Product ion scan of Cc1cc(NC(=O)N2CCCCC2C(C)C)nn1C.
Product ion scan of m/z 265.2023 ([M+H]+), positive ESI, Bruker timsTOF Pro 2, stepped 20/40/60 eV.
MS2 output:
138.0668:100 265.2030:85 128.1439:52 69.0699:12 110.0716:10 112.0871:8 154.1234:4 111.1172:4 69.0449:3 95.0606:2 97.0637:2
Ion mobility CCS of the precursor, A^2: 166.1
